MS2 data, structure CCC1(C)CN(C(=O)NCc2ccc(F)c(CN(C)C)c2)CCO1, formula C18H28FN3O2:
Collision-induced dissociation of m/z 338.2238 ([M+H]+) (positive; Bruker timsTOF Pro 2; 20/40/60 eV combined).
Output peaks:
Large (30-100%): 128.107 [C7H14NO+] 338.225 [C18H29FN3O2+]
Medium (5-30%): 70.029 [C3H4NO+] 87.081 [C5H11O+] 123.061 [C8H8F+] 130.123 [C7H16NO+] 156.102 [C8H14NO2+] 164.051 [C9H7FNO+] 209.109 [C11H14FN2O+] 293.166 [C16H22FN2O2+]
Small (0-5%): 69.070 [C5H9+] 77.039 [C6H5+] 88.040 [C3H6NO2+] 99.068 [C5H9NO+] 100.112 [C6H14N+] 103.054 [C8H7+] 109.045 [C7H6F+] 115.054 [C9H7+] 135.059 [C9H8F+]
